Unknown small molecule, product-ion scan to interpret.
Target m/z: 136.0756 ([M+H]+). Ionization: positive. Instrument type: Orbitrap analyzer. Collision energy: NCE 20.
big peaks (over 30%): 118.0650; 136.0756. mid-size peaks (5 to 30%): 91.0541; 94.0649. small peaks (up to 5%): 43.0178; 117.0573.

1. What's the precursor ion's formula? C8H10NO+
2. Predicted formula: C8H9NO
3. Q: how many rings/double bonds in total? 5
4. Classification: Organic oxygen compounds > Organooxygen compounds > Carbonyl compounds
5. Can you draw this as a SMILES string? CC(=O)c1ccccc1N
6. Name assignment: 2'-Aminoacetophenone
7. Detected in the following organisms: Vitis vinifera, Castanopsis cuspidata
